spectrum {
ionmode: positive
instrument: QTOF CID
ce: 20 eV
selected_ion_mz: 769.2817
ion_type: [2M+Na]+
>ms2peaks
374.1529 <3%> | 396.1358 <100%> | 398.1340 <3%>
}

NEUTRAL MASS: 373.1460
FORMULA: C19H23N3O3S
